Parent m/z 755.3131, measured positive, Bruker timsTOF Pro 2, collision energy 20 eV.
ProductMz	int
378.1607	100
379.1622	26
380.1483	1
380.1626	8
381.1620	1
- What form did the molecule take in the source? [2M+H]+
- What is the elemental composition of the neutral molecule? C17H23N5O3S
